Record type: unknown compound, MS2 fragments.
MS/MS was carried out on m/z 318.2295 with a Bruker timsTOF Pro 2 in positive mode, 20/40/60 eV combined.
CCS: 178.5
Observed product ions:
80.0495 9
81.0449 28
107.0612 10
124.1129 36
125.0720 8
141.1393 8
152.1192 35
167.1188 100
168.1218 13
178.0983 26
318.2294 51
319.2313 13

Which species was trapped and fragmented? [M+H]+
Suggest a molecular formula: C17H27N5O
Annotated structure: C=CCN1CCC(NC(=O)N2CCCCC2c2cn[nH]c2)CC1
Putative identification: N-[1-(prop-2-en-1-yl)piperidin-4-yl]-2-(1H-pyrazol-4-yl)piperidine-1-carboxamide
